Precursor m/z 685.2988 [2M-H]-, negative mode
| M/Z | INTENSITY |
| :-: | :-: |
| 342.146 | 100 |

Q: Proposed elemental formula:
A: C18H21N3O4
Q: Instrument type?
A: Bruker timsTOF Pro 2
Q: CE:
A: 20 eV
Q: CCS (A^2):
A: 268.0
